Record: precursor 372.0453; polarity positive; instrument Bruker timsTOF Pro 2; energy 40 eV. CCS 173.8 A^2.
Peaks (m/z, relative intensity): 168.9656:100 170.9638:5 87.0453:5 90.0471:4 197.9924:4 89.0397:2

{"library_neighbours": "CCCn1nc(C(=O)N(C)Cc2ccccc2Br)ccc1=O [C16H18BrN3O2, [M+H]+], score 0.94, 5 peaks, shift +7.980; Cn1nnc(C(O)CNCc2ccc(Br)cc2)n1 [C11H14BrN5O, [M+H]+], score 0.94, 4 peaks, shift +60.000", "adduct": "[M+H]+", "formula": "C15H18BrNO5", "groups": "carboxylic acid; amide; benzene ring; aryl bromide", "smiles": "O=C(O)CCN(Cc1cccc(Br)c1)C(=O)C1COCCO1"}
